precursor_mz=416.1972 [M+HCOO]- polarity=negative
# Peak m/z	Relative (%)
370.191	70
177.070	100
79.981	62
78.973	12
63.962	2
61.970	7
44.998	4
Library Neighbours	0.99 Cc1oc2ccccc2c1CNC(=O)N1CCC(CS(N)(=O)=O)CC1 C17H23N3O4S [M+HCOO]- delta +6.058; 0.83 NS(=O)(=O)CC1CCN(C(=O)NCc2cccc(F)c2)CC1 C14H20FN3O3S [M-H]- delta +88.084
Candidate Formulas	C16H29N5O3S (-0.3 ppm), C14H23F2N9O (-1.0 ppm), C16H26F5N3O (-1.6 ppm), C10H30N9O2PS (+2.5 ppm), C16H27ClFN7 (-2.8 ppm); 24 CHNOPSFCl formulas within 5 ppm
Formula	C16H29N5O3S
Precursor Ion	C17H30N5O5S-
Smiles	CCc1nn(C)c(CC)c1CNC(=O)N1CCC(CS(N)(=O)=O)CC1
Instrument	Orbitrap ID-X
Collision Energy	stepped or merged NCE 15/20/60
